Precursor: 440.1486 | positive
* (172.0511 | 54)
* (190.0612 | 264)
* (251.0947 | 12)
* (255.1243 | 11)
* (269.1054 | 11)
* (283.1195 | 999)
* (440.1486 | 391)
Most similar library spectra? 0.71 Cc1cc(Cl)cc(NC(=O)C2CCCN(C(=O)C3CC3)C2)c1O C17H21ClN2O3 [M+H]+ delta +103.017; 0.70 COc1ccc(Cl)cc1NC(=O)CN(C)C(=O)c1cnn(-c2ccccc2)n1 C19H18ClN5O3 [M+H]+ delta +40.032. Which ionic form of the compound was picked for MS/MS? [M+H]+. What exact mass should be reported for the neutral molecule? 439.1411. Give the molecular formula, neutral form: C22H22ClN5O3. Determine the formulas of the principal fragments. 283.1195 C15H15N4O2+; 172.0511 C9H6N3O+. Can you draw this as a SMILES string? COc1ccc(Cl)cc1NC(=O)C1CCCN(C(=O)c2cc(-c3ccccn3)n[nH]2)C1. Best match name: N-(5-CHLORO-2-METHOXYPHENYL)-1-[5-(PYRIDIN-2-YL)-1H-PYRAZOLE-3-CARBONYL]PIPERIDINE-3-CARBOXAMIDE. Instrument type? Orbitrap ID-X. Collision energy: 20% (normalized).
